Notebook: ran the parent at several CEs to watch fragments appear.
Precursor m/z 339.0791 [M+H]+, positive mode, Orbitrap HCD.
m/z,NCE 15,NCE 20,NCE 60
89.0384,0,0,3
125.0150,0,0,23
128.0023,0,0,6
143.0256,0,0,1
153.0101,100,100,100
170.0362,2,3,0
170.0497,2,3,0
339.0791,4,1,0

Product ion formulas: 153.0101 C8H6ClO+; 125.0150 C7H6Cl+
Neutral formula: C13H15ClN6OS
Can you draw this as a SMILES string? CCCn1nnc(NC(=S)NC(=O)c2ccc(C)cc2Cl)n1
